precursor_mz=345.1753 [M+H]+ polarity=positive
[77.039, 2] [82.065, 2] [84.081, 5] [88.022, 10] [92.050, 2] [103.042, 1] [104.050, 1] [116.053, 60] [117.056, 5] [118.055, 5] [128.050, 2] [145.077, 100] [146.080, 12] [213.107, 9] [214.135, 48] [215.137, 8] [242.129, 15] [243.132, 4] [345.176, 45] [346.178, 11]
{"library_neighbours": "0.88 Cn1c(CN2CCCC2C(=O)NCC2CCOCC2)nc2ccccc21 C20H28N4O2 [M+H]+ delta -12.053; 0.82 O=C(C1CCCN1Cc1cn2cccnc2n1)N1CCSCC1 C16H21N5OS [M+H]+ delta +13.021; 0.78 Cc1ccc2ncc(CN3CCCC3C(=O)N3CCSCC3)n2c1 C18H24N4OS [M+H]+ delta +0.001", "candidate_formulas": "C18H24N4OS (+2.7 ppm), C11H21FN10S (+7.2 ppm), C11H25FN4O7 (-7.9 ppm), C14H26F2O7 (+9.8 ppm); 50 CHNOPSFCl formulas within 10 ppm", "formula": "C18H24N4OS", "diagnostic_ions": "77.039 = phenyl", "groups": "amide, tertiary amine, thioether, benzene ring, pyrrolidine, imidazole", "smiles": "Cn1c(CN2CCCC2C(=O)N2CCSCC2)nc2ccccc21", "instrument": "Bruker timsTOF Pro 2", "collision_energy": "20/40/60 eV combined", "ccs": "184.5"}
